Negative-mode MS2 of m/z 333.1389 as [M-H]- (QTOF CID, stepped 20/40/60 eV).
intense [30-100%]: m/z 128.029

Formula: C16H22N4O2S
Smiles: O=C(Nc1nnc(CC)s1)NC(c1ccccc1)C(C)(C)CO
Name: 3-(5-ethyl-1,3,4-thiadiazol-2-yl)-1-(3-hydroxy-2,2-dimethyl-1-phenylpropyl)urea
